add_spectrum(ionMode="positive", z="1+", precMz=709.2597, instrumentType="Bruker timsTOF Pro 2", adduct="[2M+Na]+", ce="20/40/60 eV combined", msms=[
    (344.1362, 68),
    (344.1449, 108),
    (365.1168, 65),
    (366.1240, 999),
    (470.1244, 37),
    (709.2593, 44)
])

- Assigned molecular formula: C18H21N3O2S
